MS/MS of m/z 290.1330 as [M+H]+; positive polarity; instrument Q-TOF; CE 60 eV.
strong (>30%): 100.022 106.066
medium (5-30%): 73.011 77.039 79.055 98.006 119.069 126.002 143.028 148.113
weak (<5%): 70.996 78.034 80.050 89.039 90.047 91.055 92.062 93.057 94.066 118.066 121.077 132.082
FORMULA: C15H19N3OS
SMILES: CCCNc1ccc(CNC(=O)c2scnc2C)cc1
